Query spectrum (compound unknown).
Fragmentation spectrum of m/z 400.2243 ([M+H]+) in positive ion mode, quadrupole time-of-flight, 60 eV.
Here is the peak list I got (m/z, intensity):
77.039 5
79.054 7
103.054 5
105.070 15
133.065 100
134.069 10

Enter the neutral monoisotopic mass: 399.2158. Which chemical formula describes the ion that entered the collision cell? C22H30N3O4+. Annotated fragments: 133.065 C9H9O+; 105.070 C8H9+; 79.054 C6H7+. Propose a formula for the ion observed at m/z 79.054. C6H7+. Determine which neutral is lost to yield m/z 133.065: C13H21N3O3. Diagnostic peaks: 77.039 = phenyl. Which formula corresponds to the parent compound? C22H29N3O4. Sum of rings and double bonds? 10. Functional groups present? tertiary amine, benzene ring, piperidine. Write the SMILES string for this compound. c1cc(CN2CCC(OCC)(c3nc(C4CCCO4)no3)CC2)cc2c1OCC2. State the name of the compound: 1-[(2,3-dihydro-1-benzofuran-5-yl)methyl]-4-ethoxy-4-{3-[(2R)-oxolan-2-yl]-1,2,4-oxadiazol-5-yl}piperidine.
